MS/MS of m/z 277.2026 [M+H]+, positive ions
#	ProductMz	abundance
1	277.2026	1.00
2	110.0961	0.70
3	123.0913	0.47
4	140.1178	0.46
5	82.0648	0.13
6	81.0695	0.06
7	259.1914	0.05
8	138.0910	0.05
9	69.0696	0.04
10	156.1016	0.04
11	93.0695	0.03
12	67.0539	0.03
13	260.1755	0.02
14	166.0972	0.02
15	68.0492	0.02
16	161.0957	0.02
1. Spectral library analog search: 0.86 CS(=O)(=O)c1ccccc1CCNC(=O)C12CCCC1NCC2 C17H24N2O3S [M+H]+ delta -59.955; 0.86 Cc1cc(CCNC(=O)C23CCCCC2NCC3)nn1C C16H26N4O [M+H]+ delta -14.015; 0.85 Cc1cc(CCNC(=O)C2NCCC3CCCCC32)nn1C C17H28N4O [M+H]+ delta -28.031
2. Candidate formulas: C15H24N4O (+1.1 ppm), C15H32S2 (+2.8 ppm), C12H25FN4O2 (-3.0 ppm), C13H29N2O2P (-4.9 ppm)
3. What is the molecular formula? C15H24N4O
4. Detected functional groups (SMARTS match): amide, secondary amine, pyrrolidine, pyrazole
5. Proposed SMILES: Cc1cc(CCNC(=O)C23CCCC2NCC3)nn1C
6. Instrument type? Orbitrap ID-X
7. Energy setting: merged NCE 20/30/60
